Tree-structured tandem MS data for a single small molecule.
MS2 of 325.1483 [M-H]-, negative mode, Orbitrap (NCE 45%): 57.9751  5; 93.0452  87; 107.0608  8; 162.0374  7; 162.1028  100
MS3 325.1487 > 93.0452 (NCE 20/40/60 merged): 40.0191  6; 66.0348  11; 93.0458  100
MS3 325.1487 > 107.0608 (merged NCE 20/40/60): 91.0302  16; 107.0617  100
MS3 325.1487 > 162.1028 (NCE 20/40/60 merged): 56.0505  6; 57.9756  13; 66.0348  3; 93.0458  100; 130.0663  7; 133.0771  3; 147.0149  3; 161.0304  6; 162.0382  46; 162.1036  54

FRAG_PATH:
C18H21N4S- -(C13H16N2S)-> C5H5N2-
C18H21N4S- -(C12H14N2S)-> C6H7N2-
C18H21N4S- -(C9H9NS)-> C9H12N3-
Elemental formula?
C18H22N4S
Connectivity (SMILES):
Cc1ccc(NC(=S)N2CCN(c3ccccn3)CC2)c(C)c1
